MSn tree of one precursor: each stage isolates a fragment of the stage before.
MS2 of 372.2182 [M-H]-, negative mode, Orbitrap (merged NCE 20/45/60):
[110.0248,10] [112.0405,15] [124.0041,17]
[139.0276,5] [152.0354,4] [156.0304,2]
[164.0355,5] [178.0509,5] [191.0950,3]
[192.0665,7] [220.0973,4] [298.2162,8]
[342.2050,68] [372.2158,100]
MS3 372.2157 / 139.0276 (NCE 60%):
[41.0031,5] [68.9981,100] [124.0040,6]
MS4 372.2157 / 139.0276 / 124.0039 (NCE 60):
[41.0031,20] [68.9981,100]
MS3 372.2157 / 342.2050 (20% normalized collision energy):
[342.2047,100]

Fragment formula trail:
C22H30NO4-, minus C16H25O gives C6H5NO3-, minus CH3 gives C5H2NO3-
C22H30NO4-, minus CH2O gives C21H28NO3-
formula: C22H31NO4
name: Equisetin
smiles: CC=CC1C=CC2CC(C)CCC2C1(C)C(O)=C1C(=O)C(CO)N(C)C1=O
reported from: Gibberella intricans, Gibberella gordonii, Equisetum arvense
